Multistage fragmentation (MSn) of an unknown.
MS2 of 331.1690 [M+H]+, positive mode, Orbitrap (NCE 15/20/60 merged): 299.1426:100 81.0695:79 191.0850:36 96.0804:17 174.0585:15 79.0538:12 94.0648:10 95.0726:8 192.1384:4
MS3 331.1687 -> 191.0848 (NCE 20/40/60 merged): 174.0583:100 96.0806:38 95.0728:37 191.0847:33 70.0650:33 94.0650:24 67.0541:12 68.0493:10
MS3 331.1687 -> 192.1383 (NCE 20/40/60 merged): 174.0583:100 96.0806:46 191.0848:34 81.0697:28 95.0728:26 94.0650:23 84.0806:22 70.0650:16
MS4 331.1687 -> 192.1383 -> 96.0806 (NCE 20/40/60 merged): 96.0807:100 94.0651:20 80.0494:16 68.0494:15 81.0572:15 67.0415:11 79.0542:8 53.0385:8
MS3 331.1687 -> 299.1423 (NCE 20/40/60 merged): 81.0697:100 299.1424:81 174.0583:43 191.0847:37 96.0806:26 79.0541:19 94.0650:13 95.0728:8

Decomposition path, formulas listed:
C15H27N2O4S+ -(C8H12O2)-> C7H15N2O2S+
C15H27N2O4S+ -(C3H9NO3S)-> C12H18NO+ -(C6H8O)-> C6H10N+
C15H27N2O4S+ -(CH4O)-> C14H23N2O3S+
- Suggest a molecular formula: C15H26N2O4S
- Tentative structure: COC1(CNC(=O)C2CC=CCC2)CCN(S(C)(=O)=O)CC1
